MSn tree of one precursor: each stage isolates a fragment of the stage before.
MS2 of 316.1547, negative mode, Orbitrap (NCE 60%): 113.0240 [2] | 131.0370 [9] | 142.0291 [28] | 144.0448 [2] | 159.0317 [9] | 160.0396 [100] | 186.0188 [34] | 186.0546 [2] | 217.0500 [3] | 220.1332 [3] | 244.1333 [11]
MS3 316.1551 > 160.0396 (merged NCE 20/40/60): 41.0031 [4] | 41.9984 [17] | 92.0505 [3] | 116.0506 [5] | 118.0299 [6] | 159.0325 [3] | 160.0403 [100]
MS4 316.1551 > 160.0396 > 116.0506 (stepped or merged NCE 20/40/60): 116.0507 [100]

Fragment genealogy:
C18H22NO4- -(C9H16O2)-> C9H6NO2- -(CO2)-> C8H6N-
{"adduct": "[M-H]-", "formula": "C18H23NO4", "smiles": "CCCCCCn1c(=O)c(C(=O)OCC)c(O)c2ccccc21"}
